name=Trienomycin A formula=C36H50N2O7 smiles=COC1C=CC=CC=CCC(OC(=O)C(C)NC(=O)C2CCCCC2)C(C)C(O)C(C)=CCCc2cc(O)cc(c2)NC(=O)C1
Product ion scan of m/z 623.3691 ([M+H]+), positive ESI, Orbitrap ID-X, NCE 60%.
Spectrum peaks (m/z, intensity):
79.0540 [0.36] [C6H7+] 83.0853 [0.58] [C6H11+]
91.0540 [0.64] [C7H7+] 93.0695 [0.34] [C7H9+]
105.0697 [0.56] 117.0698 [0.41]
119.0854 [0.33] 122.0599 [0.46] [C7H8NO+]
131.0855 [0.36] 136.0755 [0.32] [C8H10NO+]
145.1010 [0.50] 148.0755 [1.00] [C9H10NO+]
157.1011 [0.42] 174.0551 [0.41]
186.0912 [0.34] 200.0706 [0.41]
